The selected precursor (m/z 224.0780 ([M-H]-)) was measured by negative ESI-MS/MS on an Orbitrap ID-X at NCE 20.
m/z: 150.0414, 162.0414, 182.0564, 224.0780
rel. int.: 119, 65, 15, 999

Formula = C8H11N5O3
Fragments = 162.0414 C6H4N5O-, 150.0414 C5H4N5O-
Class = Purines and purine derivatives
Np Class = Alkaloids > Pseudoalkaloids
Smiles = Nc1nc(=O)c2ncn(COCCO)c2[nH]1
Name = acyclovir
Reported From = Epicoccum nigrum
